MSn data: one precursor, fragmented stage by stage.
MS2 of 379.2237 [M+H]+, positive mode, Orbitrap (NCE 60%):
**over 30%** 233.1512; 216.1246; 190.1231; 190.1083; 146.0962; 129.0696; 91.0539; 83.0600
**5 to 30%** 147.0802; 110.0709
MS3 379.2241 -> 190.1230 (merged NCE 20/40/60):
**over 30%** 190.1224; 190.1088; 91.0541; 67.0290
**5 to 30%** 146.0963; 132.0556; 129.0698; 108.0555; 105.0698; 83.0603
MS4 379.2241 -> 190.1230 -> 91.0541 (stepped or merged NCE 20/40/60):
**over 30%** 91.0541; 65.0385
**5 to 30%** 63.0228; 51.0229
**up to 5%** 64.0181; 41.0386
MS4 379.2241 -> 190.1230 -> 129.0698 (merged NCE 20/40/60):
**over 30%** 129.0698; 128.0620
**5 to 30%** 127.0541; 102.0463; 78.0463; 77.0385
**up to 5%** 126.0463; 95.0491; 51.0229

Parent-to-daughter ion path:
C21H27N6O+ -(C9H11N5)-> C12H16NO+ -(C5H9NO)-> C7H7+
C21H27N6O+ -(C9H11N5)-> C12H16NO+ -(C2H7NO)-> C10H9+
FORMULA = C21H26N6O
SMILES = Cc1nc(NCCNC(=O)CCCc2ccccc2)cc(-n2ccnc2C)n1
